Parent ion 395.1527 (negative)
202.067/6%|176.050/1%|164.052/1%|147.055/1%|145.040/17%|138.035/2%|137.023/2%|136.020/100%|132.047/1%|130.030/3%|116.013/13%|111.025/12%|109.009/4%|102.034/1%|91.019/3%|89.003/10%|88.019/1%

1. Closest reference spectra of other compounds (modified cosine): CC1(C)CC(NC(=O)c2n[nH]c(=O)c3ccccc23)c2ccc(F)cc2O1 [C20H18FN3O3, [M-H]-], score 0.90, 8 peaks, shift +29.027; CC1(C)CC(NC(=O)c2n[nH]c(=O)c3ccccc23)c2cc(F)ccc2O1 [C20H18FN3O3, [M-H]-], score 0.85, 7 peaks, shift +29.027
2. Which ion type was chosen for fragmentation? [M-H]-
3. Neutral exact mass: 396.1598
4. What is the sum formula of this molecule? C21H21FN4O3
5. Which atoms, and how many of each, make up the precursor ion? C21H20FN4O3-
6. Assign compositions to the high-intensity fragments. 202.067 C12H9FNO-, 145.040 C8H5N2O-, 136.020 C7H3FNO-, 116.013 C7H2NO-
7. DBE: 13
8. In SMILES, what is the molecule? NC(=O)c1ccccc1NCC(=O)N1CCC(c2noc3cc(F)ccc23)CC1
9. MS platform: Bruker timsTOF Pro 2
10. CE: 60 eV
11. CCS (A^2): 198.3
